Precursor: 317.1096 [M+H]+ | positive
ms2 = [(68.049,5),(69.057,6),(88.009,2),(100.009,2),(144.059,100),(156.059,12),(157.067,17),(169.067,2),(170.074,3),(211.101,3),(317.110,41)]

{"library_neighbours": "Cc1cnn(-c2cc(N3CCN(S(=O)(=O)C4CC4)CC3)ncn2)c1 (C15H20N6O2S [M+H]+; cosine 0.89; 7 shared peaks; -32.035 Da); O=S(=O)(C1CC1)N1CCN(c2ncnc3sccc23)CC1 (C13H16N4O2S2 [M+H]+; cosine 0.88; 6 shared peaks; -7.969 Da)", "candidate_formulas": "C7H12F4N8O2 (+1.2 ppm), C12H20N4O2S2 (-1.4 ppm), C12H12N8O3 (-2.9 ppm); 32 CHNOPSFCl formulas within 5 ppm", "formula": "C12H20N4O2S2", "fragments": "211.101 C9H15N4S+, 170.074 C7H12N3S+, 157.067 C6H11N3S+, 156.059 C6H10N3S+, 144.059 C5H10N3S+, 69.057 C4H7N+, 68.049 C4H6N+", "smiles": "C1CN(S(=O)(=O)C2CC2)CCN1c1nnc(C(C)C)s1", "instrument": "Orbitrap ID-X", "collision_energy": "NCE 45%"}
